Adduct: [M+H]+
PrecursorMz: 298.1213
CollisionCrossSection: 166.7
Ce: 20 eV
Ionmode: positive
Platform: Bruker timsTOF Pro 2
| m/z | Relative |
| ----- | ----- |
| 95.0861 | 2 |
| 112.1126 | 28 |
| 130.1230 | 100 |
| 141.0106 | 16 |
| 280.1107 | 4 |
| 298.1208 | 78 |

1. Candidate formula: C15H20ClNO3
2. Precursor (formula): C15H21ClNO3+
3. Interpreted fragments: 280.1107 C15H19ClNO2+; 141.0106 C7H6ClO+; 130.1230 C7H16NO+; 112.1126 C7H14N+
4. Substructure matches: amide; phenol; alcohol; benzene ring; piperidine; aryl chloride
5. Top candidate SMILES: c1(O)ccc(CC(=O)N2CCCC(C)C2CO)c(Cl)c1
